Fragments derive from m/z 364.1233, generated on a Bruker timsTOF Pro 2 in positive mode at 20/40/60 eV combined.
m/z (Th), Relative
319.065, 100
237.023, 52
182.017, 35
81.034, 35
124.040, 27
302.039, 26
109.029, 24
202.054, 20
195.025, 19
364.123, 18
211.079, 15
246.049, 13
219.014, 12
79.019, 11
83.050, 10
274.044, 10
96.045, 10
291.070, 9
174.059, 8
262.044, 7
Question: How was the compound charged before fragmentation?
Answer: [M+H]+
Question: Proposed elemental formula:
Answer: C18H19ClFN3O2
Question: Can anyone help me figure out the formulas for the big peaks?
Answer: 319.065 C16H13ClFN2O2+, 237.023 C11H7ClFN2O+, 182.017 C9H6ClFN+
Question: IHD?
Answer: 10
Question: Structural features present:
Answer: amide; tertiary amine; benzene ring; indole; furan; aryl fluoride; aryl chloride
Question: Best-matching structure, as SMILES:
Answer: CN(C)Cc1ccc(C(=O)NCCc2c[nH]c3c(F)cc(Cl)cc23)o1
